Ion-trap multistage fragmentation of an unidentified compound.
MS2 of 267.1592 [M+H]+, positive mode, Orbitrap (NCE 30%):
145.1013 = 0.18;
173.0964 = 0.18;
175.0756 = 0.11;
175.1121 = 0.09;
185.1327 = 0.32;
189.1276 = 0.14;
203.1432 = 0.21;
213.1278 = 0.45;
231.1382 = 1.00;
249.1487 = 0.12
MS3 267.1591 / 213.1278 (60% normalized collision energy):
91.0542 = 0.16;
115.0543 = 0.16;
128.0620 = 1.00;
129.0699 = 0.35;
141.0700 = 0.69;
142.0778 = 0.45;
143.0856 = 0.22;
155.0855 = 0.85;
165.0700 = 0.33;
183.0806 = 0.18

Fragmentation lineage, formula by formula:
C15H23O4+, minus H6O3 gives C15H17O+
1. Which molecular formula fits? C15H22O4
2. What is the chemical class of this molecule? Prenol lipids / Terpene lactones
3. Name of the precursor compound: Zedoalactone c
4. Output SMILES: CC1=C2CC3C(CCC3(C)O)C(C)(O)CC2OC1=O
5. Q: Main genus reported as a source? Curcuma
